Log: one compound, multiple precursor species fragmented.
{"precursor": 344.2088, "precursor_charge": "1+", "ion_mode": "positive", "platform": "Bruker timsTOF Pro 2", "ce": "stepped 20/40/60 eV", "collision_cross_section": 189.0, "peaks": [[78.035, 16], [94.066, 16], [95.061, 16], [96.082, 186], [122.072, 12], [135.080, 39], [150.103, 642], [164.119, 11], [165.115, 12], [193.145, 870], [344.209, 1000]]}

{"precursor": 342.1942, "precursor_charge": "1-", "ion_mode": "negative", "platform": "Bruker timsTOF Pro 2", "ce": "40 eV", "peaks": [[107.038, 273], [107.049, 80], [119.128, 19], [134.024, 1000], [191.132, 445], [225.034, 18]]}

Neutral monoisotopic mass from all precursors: 343.2015 from 344.2088 as [M+H]+; 343.2015 from 342.1942 as [M-H]-.
{"formula": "C18H25N5O2", "fragments": "from the [M-H]- precursor, 134.024 C7H4NO2-, 107.049 C7H7O-", "smiles": "C(C(=O)Nc1ccc(OC)cc1)N1CCC(c2n[nH]c(CC)n2)CC1"}
